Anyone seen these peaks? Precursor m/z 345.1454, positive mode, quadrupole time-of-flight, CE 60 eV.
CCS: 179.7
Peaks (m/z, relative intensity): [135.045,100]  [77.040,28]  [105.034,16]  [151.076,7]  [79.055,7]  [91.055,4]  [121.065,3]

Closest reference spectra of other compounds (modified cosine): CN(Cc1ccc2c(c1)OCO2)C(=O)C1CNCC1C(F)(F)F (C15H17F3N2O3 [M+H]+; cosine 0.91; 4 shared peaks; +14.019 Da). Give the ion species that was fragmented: [M+H]+. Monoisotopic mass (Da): 344.1372. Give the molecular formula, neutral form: C18H20N2O5. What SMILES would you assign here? COc1cc(CNC(=O)NCc2ccc3c(c2)OCO3)cc(OC)c1.
